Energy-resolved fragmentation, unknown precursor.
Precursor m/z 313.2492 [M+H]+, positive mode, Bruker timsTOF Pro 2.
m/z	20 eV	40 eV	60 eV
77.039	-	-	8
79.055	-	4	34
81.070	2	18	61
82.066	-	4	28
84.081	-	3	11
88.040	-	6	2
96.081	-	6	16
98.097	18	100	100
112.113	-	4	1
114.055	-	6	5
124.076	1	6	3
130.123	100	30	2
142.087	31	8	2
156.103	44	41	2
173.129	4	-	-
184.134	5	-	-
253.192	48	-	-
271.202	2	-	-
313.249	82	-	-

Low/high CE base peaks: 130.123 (C7H16NO+) / 98.097 (C6H12N+).
Label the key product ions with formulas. 253.192 C14H25N2O2+; 156.103 C8H14NO2+; 142.087 C7H12NO2+; 130.123 C7H16NO+; 98.097 C6H12N+; 96.081 C6H10N+; 84.081 C5H10N+; 82.066 C5H8N+. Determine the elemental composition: C17H32N2O3. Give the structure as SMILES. COC1CN(C(=O)NC2CCC(OC(C)C)CC2)CCC1C.
